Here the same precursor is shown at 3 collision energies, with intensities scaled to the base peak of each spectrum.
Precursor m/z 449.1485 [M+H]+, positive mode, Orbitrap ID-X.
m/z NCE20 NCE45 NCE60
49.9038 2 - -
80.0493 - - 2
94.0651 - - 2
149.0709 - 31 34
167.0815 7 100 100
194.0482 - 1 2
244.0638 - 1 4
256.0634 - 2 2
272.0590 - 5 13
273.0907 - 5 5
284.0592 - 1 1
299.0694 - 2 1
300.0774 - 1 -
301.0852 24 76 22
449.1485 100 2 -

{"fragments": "301.0852 C15H14ClN4O+, 272.0590 C14H11ClN3O+, 149.0709 C8H9N2O+", "formula": "C23H21ClN6O2", "smiles": "O=C(c1n[nH]c2c1CCCC2)N1CCc2c(nc3cc(-c4ccccc4Cl)[nH]n3c2=O)C1"}
